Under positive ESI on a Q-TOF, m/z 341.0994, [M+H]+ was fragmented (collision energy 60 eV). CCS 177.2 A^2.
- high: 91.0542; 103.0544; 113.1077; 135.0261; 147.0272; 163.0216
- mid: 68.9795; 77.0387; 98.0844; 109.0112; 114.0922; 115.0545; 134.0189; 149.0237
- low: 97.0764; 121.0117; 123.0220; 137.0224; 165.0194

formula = C15H20N2O3S2
smiles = Cc1sc2ccccc2c1S(=O)(=O)NCCNC(=O)C(C)C
